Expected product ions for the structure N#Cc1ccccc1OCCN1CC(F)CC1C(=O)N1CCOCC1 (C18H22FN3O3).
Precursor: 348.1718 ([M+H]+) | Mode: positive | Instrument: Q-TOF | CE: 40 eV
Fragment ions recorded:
78.0340 / 2 | 94.0655 / 32 | 100.0560 / 2 | 115.0798 / 2 | 119.0606 / 3 | 146.0599 / 2 | 213.1029 / 100 | 233.1091 / 16
Ion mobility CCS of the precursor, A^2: 178.8
